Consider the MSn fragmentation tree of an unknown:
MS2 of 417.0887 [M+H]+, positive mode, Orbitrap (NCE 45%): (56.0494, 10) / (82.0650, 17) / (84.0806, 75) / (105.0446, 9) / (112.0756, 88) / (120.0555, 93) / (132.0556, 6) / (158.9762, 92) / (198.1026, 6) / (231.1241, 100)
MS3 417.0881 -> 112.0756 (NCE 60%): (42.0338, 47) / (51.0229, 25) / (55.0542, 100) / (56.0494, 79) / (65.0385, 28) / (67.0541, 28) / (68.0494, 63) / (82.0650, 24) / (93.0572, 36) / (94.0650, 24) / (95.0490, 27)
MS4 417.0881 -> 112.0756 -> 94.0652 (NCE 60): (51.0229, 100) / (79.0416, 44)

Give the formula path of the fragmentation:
C20H19Cl2N4O2+ -(C14H9Cl2N3O)-> C6H10NO+ -(H2O)-> C6H8N+
formula	C20H18Cl2N4O2
smiles	O=C(Cc1ccc(Cl)c(Cl)c1)N1CCC(c2nc(-c3ccccn3)no2)CC1
